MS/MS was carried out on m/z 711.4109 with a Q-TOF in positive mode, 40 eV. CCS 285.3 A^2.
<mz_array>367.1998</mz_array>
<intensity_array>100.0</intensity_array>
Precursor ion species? [2M+Na]+. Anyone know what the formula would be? C20H28N2O3. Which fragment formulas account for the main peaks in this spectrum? 367.1998 C20H28N2NaO3+.
